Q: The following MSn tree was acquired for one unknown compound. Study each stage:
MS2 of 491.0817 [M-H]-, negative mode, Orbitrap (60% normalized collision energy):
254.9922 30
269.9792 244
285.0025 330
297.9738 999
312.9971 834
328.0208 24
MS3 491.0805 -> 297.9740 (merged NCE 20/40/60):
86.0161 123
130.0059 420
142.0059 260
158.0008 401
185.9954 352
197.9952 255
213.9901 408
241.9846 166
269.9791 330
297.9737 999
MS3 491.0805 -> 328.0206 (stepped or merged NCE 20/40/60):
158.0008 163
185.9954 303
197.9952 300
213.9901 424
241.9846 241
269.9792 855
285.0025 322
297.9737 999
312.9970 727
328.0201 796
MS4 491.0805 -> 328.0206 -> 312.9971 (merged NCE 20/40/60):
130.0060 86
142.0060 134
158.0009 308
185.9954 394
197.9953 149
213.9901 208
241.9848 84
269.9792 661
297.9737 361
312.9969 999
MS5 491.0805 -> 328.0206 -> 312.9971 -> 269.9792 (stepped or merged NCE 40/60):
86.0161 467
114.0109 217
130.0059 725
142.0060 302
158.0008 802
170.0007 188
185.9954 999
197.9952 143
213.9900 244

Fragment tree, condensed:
C22H19O13- -(C6H11O5)-> C16H8O8- -(CH3)-> C15H5O8- -(C2H3O)-> C13H2O7-
What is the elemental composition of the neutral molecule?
C22H20O13
What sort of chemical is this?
Tannins / Hydrolyzable tannins
Which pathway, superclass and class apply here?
Shikimates and Phenylpropanoids > Coumarins > Simple coumarins
Suggested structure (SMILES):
COc1c(O)cc2c(=O)oc3c(OC)c(OC4OC(CO)C(O)C(O)C4O)cc4c(=O)oc1c2c34
Identity:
3,3'-Di-O-Methylellagic Acid 4'-Glucoside
Occurs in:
Tamarix senegalensis, Tamarix nilotica and 1 more
